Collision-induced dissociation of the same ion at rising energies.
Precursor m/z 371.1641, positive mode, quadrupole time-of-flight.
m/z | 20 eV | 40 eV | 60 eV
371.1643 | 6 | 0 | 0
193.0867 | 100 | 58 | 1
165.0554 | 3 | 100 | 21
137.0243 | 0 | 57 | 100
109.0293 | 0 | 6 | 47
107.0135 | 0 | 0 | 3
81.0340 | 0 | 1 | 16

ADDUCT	[M+H]+
FORMULA	C17H26N2O5S
SMILES	CCOc1ccc(OCC)c(C(=O)N2CCC(NS(C)(=O)=O)CC2)c1
